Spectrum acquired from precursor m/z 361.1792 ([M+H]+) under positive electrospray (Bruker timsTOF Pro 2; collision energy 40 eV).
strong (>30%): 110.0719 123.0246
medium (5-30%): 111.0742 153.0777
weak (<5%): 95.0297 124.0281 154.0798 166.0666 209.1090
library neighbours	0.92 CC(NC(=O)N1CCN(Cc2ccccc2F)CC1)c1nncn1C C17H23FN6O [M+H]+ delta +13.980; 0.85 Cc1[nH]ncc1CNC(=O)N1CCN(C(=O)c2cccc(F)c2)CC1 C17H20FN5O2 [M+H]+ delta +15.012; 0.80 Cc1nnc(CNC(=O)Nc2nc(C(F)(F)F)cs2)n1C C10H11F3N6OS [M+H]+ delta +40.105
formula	C17H21FN6O2
smiles	C(C)(NC(=O)N1CCN(C(=O)c2ccc(F)cc2)CC1)c1ncnn1C
